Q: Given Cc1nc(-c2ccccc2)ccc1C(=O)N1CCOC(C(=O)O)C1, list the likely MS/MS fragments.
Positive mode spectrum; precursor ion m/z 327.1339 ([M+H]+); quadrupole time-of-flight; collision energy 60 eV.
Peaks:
MAJOR (>30%): [168.0810	167.0736	141.0703]
MODERATE (5-30%): [198.0920	196.0756	170.0955	153.0595	128.0622	127.0549	115.0545	104.0498]
MINOR (<5%): [195.0920	181.0893	166.0652	155.0724	151.0539]
CCS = 177.2
